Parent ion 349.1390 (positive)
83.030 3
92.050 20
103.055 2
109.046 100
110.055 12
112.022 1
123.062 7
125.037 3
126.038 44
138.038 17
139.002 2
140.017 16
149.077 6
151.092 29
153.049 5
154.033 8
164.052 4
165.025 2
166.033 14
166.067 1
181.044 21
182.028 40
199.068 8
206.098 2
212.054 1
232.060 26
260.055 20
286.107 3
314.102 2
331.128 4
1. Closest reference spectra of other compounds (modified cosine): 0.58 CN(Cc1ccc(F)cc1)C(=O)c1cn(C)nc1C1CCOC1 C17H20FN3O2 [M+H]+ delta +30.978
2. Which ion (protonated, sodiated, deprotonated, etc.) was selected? [M+H]+
3. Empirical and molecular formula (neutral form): C18H21FN2O2S
4. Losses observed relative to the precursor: H2O (water) to 331.128
5. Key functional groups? amide, benzene ring, pyridine, aryl fluoride
6. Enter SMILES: Cc1ccc(S(=O)CC(=O)NC(c2ccc(F)cc2)C(C)C)nc1
7. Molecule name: N-[1-(4-fluorophenyl)-2-methylpropyl]-2-[(5-methylpyridin-2-yl)sulfinyl]acetamide
8. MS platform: Bruker timsTOF Pro 2
9. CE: stepped 20/40/60 eV
10. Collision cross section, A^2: 185.6
